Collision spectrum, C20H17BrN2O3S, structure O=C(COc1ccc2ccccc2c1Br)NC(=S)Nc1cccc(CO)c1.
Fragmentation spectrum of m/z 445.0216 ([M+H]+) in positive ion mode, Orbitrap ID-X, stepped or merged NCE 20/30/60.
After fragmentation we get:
156.057 / 100; 279.996 / 74; 234.975 / 71; 205.043 / 44; 148.021 / 30; 144.057 / 29; 206.050 / 27; 124.075 / 27; 106.065 / 26; 201.078 / 24; 427.011 / 24; 222.975 / 21
